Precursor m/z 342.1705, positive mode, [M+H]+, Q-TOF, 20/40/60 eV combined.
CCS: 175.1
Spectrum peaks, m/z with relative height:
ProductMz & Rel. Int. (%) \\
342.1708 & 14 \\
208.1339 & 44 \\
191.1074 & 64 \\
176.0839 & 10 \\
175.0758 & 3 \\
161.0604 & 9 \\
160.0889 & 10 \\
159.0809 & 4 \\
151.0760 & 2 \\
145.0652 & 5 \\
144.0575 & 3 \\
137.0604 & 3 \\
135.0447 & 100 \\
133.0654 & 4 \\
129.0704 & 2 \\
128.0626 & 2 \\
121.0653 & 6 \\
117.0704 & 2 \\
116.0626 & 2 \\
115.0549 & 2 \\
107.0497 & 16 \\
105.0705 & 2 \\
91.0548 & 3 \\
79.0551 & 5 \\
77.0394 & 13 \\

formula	C20H23NO4
smiles	COc1cc(CC2CN(C(=O)c3cc(C)ccc3O)C2)cc(OC)c1
